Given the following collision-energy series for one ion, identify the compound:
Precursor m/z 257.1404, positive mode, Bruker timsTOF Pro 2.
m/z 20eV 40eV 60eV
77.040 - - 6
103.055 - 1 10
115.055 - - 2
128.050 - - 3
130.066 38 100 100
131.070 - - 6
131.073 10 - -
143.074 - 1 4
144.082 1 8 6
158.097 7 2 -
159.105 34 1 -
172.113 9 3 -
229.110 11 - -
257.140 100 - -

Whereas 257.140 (C14H17N4O+) is the most intense fragment under gentle conditions, 130.066 (C9H8N+) prevails under harsh ones.
Which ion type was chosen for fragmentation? [M+H]+. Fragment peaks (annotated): 229.110 C12H13N4O+; 159.105 C11H13N+; 130.066 C9H8N+. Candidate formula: C14H16N4O. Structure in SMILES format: O=c1nc(CN2CC3(CCC3)c3ccccc32)[nH][nH]1. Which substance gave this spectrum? 5-({1',2'-dihydrospiro[cyclobutane-1,3'-indol]-1'-yl}methyl)-2,3-dihydro-1H-1,2,4-triazol-3-one.
